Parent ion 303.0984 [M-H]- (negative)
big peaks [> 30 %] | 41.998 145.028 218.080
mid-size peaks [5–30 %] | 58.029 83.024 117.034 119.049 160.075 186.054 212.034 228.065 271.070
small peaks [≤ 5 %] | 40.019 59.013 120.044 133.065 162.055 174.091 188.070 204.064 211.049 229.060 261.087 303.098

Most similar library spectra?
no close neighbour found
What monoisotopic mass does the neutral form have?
304.1059
Identify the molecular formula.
C15H16N2O5
Give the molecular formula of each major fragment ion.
218.080 C12H12NO3-; 186.054 C11H8NO2-; 160.075 C10H10NO-; 145.028 C9H5O2-; 41.998 CNO-
Translate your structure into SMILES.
COC(=O)C1C2c3ccccc3OC1(C)NC(=O)N2C(C)=O
Q: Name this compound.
(Chimeric precursor selection)
Instrument:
Orbitrap ID-X
Energy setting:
20% (normalized)
